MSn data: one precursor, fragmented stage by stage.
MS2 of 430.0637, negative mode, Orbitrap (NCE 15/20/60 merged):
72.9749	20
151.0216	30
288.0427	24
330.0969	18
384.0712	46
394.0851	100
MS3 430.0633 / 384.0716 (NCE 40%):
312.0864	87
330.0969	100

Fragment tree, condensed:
C20H17ClN3O4S-, minus NO2 gives C20H17ClN2O2S-
Ionized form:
[M+Cl]-
From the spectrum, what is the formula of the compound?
C20H17N3O4S
What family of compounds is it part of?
Organoheterocyclic compounds > Diazanaphthalenes > Benzodiazines
So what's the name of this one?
Balaglitazone
Molecular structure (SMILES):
Cn1c(COc2ccc(CC3SC(=O)NC3=O)cc2)nc2ccccc2c1=O
